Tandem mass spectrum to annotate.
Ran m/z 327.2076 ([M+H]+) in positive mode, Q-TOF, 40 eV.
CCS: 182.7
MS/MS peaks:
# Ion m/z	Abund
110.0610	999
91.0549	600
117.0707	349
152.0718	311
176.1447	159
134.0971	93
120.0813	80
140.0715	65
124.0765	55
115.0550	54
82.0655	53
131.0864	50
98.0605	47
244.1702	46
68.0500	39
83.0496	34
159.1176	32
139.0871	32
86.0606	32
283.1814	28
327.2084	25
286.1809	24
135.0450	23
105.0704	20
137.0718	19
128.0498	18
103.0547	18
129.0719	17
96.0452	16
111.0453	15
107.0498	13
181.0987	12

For [M+H]+ the neutral molecule weighs 327.2076 - 1.0073 = 326.2003.
For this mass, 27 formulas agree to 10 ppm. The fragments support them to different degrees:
C17H27FN2O3 -0.8 ppm, 95%
C20H26N2O2 +2.7 ppm, 99%
C13H23FN8O +7.5 ppm, 87%
C17H30N2O2S -7.6 ppm, 94%
Result: C20H26N2O2 explains the most MS/MS signal at +2.7 ppm, RDBE 9.
Top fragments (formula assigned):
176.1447 C12H18N+, loss of C8H9NO2
152.0718 C8H10NO2+, loss of C12H17N
117.0707 C9H9+, loss of C11H18N2O2
110.0610 C6H8NO+, loss of C14H19NO
91.0549 C7H7+, loss of C13H20N2O2
Interpreted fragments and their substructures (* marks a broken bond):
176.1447 *N1CC(c2ccccc2)(C(C)C)C1
152.0718 *C(=O)CCc1c(C)noc1C
110.0610 *Cc1c(C)noc1C
Hence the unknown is Cc1noc(C)c1CCC(=O)N1CC(c2ccccc2)(C(C)C)C1, corresponding to C20H26N2O2.
